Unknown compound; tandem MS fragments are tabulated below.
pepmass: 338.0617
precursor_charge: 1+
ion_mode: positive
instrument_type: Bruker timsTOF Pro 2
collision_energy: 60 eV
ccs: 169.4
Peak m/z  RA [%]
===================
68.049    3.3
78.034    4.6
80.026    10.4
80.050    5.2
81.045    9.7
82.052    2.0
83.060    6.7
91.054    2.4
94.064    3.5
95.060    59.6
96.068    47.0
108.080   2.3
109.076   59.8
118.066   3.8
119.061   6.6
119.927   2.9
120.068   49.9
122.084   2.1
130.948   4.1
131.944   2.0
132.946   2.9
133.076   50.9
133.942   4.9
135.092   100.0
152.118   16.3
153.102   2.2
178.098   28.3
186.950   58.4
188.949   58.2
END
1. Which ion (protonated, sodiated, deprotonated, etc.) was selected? [M+H]+
2. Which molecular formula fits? C13H16BrN5O
3. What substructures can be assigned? amide; imidazole; pyrazole; aryl bromide
4. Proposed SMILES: Cc1cn2c(n1)CCC(NC(=O)c1[nH]nc(C)c1Br)C2
5. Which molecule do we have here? 4-bromo-3-methyl-N-{2-methyl-5H,6H,7H,8H-imidazo[1,2-a]pyridin-6-yl}-1H-pyrazole-5-carboxamide
